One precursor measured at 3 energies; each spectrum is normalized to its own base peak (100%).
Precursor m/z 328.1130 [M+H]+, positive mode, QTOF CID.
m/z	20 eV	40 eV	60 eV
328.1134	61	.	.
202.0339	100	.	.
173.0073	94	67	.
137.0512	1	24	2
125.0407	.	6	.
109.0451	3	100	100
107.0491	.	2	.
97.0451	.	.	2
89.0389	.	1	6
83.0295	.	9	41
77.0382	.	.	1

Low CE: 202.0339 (C8H9FNO2S+) most intense. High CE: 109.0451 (C7H6F+) most intense.
Which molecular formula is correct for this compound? C14H18FN3O3S
Annotated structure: c1c(C)ccc(F)c1S(=O)(=O)NCc1noc(C(C)(C)C)n1
